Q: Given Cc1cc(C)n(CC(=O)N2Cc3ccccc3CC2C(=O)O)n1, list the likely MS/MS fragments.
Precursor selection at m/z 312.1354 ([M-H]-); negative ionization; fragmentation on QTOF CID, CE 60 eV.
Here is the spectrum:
94.030 (4, C5H4NO-), 95.062 (100, C5H7N2-), 103.055 (4, C8H7-), 105.071 (6, C8H9-), 107.061 (31, C6H7N2-), 115.055 (3, C9H7-), 130.066 (6, C9H8N-), 135.056 (11, C7H7N2O-), 176.072 (8, C10H10NO2-)
